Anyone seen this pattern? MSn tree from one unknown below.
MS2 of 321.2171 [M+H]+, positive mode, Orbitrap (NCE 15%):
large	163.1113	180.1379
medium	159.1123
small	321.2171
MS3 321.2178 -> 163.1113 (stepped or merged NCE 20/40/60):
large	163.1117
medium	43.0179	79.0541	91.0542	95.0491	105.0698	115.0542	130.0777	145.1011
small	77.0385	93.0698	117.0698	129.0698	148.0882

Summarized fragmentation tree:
C18H29N2O3+ -(C7H14N2O2)-> C11H15O+
Proposed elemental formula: C18H28N2O3
Compound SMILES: Cc1cc2c(o1)CC(C)(C)CC2NC(=O)NC1CCC(O)CC1
